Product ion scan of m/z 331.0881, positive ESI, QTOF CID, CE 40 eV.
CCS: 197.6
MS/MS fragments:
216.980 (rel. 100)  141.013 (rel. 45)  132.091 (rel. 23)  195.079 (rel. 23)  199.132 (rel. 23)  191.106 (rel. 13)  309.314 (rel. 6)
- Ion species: [M+H]+
- Monoisotopic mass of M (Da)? 330.0805
- Write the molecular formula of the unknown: C14H19ClN2O3S
- Detected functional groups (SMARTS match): amide, sulfone, secondary amine, benzene ring, piperazine, aryl chloride
- SMILES: CC1CN(C(=O)c2cc(S(C)(=O)=O)ccc2Cl)CC(C)N1
